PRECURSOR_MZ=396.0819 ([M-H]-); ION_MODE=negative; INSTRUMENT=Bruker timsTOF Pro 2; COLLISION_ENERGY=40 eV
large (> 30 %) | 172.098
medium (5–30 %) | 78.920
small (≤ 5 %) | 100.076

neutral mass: 397.0889
formula: C18H24BrNO4
name: 3-[3-(2-bromophenyl)-N-(oxan-4-yl)butanamido]propanoic acid
smiles: C(C)(CC(=O)N(CCC(=O)O)C1CCOCC1)c1ccccc1Br
